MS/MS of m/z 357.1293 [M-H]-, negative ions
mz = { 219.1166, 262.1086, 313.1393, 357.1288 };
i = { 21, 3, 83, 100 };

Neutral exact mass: 358.1363. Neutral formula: C16H23FN2O4S. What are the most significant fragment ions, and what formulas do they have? 313.1393 C15H22FN2O2S-; 219.1166 C9H19N2O2S-. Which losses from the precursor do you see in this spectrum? CO2 (carbon dioxide) to 313.1393. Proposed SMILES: CC1(C)CCCN(CCNS(=O)(=O)c2cc(F)cc(C(=O)O)c2)C1. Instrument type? Bruker timsTOF Pro 2. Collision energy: 20 eV. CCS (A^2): 190.5.
